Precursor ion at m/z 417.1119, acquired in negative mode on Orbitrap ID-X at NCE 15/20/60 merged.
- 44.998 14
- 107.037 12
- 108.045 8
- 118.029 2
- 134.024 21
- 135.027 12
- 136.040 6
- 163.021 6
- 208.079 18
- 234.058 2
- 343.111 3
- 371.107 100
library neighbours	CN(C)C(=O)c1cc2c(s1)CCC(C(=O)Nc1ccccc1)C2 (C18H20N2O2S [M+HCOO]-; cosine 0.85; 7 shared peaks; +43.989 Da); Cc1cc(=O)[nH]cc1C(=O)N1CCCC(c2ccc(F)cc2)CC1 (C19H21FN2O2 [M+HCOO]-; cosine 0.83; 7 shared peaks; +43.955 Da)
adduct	[M+HCOO]-
formula	C19H20N2O4S
neutral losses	CH2O2 (formic acid from the adduct) to 371.107
name	N5-(2H-1,3-BENZODIOXOL-5-YL)-N2,N2-DIMETHYL-4,5,6,7-TETRAHYDRO-1-BENZOTHIOPHENE-2,5-DICARBOXAMIDE
smiles	c1cc(NC(=O)C2CCc3sc(C(=O)N(C)C)cc3C2)cc2c1OCO2
